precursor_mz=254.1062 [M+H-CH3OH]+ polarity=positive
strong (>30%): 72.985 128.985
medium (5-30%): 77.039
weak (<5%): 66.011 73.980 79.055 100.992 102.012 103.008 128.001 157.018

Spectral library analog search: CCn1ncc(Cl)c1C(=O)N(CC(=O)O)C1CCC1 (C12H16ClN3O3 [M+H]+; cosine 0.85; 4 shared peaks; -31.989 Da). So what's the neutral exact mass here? 285.1244. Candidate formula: C13H20ClN3O2. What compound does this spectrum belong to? 4-chloro-1-ethyl-N-[1-(2-methoxyethyl)cyclobutyl]-1H-pyrazole-5-carboxamide. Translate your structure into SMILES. C(CC1(NC(=O)c2c(Cl)cnn2CC)CCC1)OC. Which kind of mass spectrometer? Bruker timsTOF Pro 2. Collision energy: 60 eV.
